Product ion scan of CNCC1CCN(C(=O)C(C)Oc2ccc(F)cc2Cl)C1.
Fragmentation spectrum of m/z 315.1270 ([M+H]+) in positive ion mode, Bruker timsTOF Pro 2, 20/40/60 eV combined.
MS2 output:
peak,m/z,rel_int,ion
1,315.128,100,C15H21ClFN2O2+
2,126.092,34,C7H12NO+
3,127.100,26,C7H13NO+
4,83.073,19,C5H9N+
5,82.066,13,C5H8N+
6,139.100,12,C8H13NO+
7,170.142,10,C9H18N2O+
8,297.117,9,C15H19ClFN2O+
